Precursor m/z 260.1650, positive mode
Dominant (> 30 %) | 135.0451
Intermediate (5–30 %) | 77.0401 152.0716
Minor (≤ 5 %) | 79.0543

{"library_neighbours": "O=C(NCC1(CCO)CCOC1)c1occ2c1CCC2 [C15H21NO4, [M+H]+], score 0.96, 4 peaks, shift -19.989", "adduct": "[M+H-CH3OH]+", "neutral_mass": "291.1834", "formula": "C17H25NO3", "smiles": "COC1CCC(C)(CNC(=O)c2occ3c2CCC3)CC1", "instrument": "Bruker timsTOF Pro 2", "collision_energy": "40 eV", "ccs": "174.9"}
